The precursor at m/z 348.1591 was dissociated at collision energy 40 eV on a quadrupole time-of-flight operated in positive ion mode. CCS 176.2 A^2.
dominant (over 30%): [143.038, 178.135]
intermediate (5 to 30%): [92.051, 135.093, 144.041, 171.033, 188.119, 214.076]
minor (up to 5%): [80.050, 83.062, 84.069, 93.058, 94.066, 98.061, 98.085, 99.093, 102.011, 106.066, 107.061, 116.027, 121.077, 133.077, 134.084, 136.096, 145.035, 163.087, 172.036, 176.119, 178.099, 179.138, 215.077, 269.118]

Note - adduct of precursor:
[M+H]+
Q: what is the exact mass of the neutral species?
347.1513
What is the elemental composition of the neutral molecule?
C17H22ClN5O
Molecular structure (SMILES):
Cc1nn(CC(=O)N2CCN(Cc3ccccn3)CC2)c(C)c1Cl
